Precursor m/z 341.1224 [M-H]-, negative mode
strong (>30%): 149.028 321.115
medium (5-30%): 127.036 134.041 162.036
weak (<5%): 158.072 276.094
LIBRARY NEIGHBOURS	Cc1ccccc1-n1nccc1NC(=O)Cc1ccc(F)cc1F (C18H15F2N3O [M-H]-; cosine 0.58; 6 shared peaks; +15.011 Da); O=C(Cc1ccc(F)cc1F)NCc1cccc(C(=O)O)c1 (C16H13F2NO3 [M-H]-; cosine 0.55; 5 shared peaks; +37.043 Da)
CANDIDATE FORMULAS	C17H23FO4S (-1.3 ppm), C18H16F2N4O (+1.3 ppm), C8H14F4N10O (+2.5 ppm); 34 CHNOPSFCl formulas within 5 ppm
FORMULA	C18H16F2N4O
NEUTRAL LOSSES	FH (hydrogen fluoride) to 321.115
GROUPS	amide; benzene ring; pyridine; pyrazole; aryl fluoride
SMILES	Fc1cc(F)ccc1CC(=O)NCc1ccnc(-c2cnn(C)c2)c1
INSTRUMENT	Orbitrap ID-X, MSn scans merged into one pseudo-MS2
COLLISION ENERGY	stepped or merged NCE 15/20/40/60
